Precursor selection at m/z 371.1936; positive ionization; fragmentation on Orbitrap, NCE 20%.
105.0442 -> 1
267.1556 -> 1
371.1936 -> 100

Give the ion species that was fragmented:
[M+H]+
How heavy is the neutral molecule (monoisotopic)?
370.1866
Formulas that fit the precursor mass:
C17H22N8O2 (-0.7 ppm), C14H28F2N4O3S (+3.5 ppm), C15H35N2O2PS2 (-3.9 ppm); 31 CHNOPSFCl formulas within 5 ppm
Based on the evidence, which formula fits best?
C17H22N8O2
Give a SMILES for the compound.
C(=NNc1nc(N2CCOCC2)nc(N2CCOCC2)n1)c1ccccn1
